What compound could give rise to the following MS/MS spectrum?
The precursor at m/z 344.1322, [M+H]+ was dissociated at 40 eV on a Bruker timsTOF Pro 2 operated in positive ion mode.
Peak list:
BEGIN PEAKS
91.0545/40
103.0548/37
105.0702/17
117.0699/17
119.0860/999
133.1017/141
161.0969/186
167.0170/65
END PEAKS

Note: [M+H]+ assumed; M = 344.1322 - 1.0073 = 343.1249 Da.
Of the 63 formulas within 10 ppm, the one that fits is C19H21NO3S (+2.1 ppm, RDBE 10).
Product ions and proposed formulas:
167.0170 C8H7O2S+, loss of C11H15NO
161.0969 C11H13O+, loss of C8H9NO2S
133.1017 C10H13+, loss of C9H9NO3S
119.0860 C9H11+, loss of C10H11NO3S
103.0548 C8H7+, loss of C11H15NO3S
91.0545 C7H7+, loss of C12H15NO3S; benzyl/tropylium
Putative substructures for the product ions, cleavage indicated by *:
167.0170 *C1CS(=O)(=O)c2ccccc21
161.0969 *C(=O)CCc1ccc(C)cc1C
133.1017 *CCc1ccc(C)cc1C
119.0860 *Cc1ccc(C)cc1C
The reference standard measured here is 3-(2,4-dimethylphenyl)-N-(1,1-dioxo-2,3-dihydro-1lambda6-benzothiophen-3-yl)propanamide, C19H21NO3S, Cc1ccc(CCC(=O)NC2CS(=O)(=O)c3ccccc32)c(C)c1.
